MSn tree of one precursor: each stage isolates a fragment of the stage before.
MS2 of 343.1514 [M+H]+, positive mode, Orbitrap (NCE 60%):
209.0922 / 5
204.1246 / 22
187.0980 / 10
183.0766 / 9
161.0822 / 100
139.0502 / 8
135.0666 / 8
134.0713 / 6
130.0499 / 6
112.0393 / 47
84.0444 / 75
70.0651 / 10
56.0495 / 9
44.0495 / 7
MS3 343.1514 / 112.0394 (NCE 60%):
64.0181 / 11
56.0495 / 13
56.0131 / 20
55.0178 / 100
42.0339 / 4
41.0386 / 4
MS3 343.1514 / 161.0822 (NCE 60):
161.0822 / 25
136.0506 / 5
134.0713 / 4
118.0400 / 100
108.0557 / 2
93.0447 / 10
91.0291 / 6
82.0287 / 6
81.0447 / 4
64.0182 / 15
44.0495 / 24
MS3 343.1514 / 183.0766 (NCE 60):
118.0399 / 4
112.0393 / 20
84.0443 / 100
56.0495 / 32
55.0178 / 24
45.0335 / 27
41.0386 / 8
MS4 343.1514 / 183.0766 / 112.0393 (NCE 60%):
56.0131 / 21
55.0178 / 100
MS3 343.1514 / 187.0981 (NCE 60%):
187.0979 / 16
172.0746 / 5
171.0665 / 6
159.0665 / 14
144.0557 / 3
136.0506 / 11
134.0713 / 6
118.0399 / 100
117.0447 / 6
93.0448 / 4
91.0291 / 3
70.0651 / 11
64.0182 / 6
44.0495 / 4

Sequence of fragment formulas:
C16H19N6O3+, minus C11H13N5O gives C5H6NO2+
C16H19N6O3+, minus C8H10N2O3 gives C8H9N4+
C16H19N6O3+, minus C8H8N4 gives C8H11N2O3+, minus C3H5NO gives C5H6NO2+
C16H19N6O3+, minus C6H8N2O3 gives C10H11N4+
Formula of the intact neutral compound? C16H18N6O3. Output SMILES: O=C(CN1C(=O)CCC1=O)N1CCN(c2ncnc3[nH]ccc23)CC1.
